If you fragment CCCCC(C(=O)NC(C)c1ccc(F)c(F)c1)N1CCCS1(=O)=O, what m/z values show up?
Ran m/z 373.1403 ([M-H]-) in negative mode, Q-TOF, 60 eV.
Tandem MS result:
strong: m/z 63.9640 [O2S-] 64.9711 [HO2S-] 91.9820 [CH2NO2S-] 113.0214 [C6H3F2-] 120.0129 [C3H6NO2S-]
medium: m/z 90.9865 [C2H3O2S-] 93.0157
weak: m/z 93.0138 [C6H2F-] 167.0184
